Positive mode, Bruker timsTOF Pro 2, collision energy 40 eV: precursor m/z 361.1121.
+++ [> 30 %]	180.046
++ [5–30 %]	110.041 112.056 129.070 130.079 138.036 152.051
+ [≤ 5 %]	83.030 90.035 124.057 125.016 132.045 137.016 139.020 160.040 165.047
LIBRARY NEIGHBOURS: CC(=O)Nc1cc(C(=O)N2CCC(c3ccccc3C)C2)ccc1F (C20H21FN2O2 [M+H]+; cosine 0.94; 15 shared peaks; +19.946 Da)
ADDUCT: [M+H]+
NEUTRAL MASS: 360.1041
FORMULA: C19H18ClFN2O2
PRECURSOR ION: C19H19ClFN2O2+
NAME: N-{[1-(3-chlorophenyl)cyclopropyl]methyl}-3-acetamido-4-fluorobenzamide
SMILES: CC(=O)Nc1cc(C(=O)NCC2(c3cccc(Cl)c3)CC2)ccc1F
